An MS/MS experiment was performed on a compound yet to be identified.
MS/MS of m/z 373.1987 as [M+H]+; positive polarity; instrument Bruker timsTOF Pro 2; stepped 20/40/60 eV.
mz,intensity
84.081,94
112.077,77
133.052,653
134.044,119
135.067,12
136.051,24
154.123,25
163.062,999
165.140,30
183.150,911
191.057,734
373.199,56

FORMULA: C18H24N6O3
SMILES: N(CC1CC1)C(=O)C1CCCN(C(=O)Cn2cnc3c(cnn3C)c2=O)C1
